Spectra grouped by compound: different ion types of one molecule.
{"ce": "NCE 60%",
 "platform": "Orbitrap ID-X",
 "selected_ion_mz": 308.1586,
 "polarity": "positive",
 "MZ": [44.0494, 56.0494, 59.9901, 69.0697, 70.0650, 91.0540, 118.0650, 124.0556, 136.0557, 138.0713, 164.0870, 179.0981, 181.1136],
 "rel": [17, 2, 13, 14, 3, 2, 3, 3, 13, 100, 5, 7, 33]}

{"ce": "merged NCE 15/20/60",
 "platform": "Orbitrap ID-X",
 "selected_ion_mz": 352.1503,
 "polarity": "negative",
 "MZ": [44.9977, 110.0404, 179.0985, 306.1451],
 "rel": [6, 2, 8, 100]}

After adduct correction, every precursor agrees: 307.1513 from 308.1586 as [M+H]+, 307.1521 from 352.1503 as [M+HCOO]-.
Formula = C16H22FN3S
Fragments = from the [M+HCOO]- precursor, 306.1451 C16H21FN3S-, 179.0985 C10H12FN2-
Smiles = C1CN(C(=S)NC2CCCC2)CCN1c1ccc(F)cc1
